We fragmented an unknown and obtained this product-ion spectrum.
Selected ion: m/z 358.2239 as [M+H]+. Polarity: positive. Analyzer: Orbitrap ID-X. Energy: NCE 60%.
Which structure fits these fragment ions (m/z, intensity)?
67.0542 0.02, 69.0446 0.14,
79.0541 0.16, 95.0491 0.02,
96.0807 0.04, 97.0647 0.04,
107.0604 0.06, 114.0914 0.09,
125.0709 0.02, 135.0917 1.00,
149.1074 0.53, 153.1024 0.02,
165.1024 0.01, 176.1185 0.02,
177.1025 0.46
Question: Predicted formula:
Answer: C19H27N5O2
Question: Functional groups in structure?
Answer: amide, alcohol, pyrazole
Question: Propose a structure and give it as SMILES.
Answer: O=C(CCc1n[nH]c2c1CCCC2)NC1CC(Cn2cccn2)CC1O
